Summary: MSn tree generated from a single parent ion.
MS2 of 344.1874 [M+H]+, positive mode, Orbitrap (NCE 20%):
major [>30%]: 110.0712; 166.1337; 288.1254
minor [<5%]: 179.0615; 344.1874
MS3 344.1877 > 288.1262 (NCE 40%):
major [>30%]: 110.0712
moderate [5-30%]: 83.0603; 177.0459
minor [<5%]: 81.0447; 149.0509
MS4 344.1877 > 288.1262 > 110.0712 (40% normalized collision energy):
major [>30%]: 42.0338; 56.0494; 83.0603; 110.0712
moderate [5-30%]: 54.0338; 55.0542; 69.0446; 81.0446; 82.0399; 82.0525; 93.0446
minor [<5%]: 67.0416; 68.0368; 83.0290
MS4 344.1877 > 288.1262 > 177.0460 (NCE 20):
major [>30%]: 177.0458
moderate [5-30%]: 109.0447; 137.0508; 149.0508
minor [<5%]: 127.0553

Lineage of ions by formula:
C18H23FN5O+ -(C4H8)-> C14H15FN5O+ -(C9H7FN2O)-> C5H8N3+
C18H23FN5O+ -(C4H8)-> C14H15FN5O+ -(C5H9N3)-> C9H6FN2O+
FORMULA	C18H22FN5O
SMILES	n1cc(NC(C)c2nc(-c3ccc(F)c(C)c3)no2)cn1C(C)(C)C
